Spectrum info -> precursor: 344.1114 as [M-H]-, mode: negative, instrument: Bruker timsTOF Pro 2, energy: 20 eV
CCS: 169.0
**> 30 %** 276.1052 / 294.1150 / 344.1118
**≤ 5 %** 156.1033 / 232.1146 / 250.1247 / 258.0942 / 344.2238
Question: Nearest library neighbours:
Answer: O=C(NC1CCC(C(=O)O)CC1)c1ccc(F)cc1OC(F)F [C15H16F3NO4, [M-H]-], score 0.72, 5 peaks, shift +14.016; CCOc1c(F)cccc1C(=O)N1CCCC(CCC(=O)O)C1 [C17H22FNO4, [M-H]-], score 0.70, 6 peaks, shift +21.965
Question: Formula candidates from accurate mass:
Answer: C16H18F3NO4 (-0.3 ppm), C14H23N3O3S2 (+1.7 ppm), C10H19F3N5O3P (+2.7 ppm); 69 CHNOPSFCl formulas within 10 ppm
Question: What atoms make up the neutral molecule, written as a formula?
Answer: C16H18F3NO4
Question: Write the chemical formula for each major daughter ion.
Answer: 294.1150 C15H17FNO4-, 250.1247 C14H17FNO2-, 232.1146 C14H15FNO-
Question: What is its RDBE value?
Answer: 7
Question: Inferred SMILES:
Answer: O=C(O)CCC1CCCN(C(=O)c2ccc(F)cc2OC(F)F)C1
